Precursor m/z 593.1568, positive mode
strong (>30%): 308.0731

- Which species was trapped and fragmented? [2M+Na]+
- Mass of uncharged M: 285.0835
- Molecular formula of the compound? C13H16FNO3S
- Instrument: Bruker timsTOF Pro 2
- Which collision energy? 20 eV
- Collision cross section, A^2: 234.4
